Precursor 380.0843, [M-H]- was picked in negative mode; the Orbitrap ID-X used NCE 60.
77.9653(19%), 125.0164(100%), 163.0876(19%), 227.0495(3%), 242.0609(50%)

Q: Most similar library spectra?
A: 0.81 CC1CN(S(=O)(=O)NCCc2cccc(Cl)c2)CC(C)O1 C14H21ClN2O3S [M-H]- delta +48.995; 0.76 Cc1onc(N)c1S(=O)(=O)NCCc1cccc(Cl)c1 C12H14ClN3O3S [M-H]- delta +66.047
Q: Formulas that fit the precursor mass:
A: C17H20ClN3O3S (+0.5 ppm), C10H19F3N3O7P (+0.8 ppm), C13H18F2N3O6P (+3.8 ppm), C11H16FN5O9 (-4.3 ppm), C19H21Cl2NO3 (+4.5 ppm); 77 CHNOPSFCl formulas within 5 ppm
Q: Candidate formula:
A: C17H20ClN3O3S
Q: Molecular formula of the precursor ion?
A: C17H19ClN3O3S-
Q: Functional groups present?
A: lactam, sulfonamide, benzene ring, aryl chloride
Q: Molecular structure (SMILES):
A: CN1CCCn2cc(S(=O)(=O)NCCc3ccc(Cl)cc3)cc2C1=O
Q: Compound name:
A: N-[2-(4-CHLOROPHENYL)ETHYL]-2-METHYL-1-OXO-1H,2H,3H,4H,5H-PYRROLO[1,2-A][1,4]DIAZEPINE-8-SULFONAMIDE
